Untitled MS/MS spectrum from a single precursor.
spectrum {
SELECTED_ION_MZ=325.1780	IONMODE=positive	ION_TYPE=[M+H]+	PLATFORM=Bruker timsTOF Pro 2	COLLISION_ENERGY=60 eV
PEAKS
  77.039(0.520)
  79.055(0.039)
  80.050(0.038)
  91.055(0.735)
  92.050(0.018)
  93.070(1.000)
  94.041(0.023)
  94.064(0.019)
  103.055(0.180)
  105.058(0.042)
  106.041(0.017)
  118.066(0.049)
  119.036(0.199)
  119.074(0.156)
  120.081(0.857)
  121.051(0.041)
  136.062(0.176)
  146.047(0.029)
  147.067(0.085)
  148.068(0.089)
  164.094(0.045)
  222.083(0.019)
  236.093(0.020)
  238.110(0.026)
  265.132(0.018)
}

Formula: C17H20N6O
Smiles: CCn1cnc2c(NCc3ccc(CNC(C)=O)cc3)ncnc21
